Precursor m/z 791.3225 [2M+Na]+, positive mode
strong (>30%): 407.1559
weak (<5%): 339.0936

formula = C19H23F3N2O3
instrument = Bruker timsTOF Pro 2
collision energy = 60 eV
ccs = 272.0
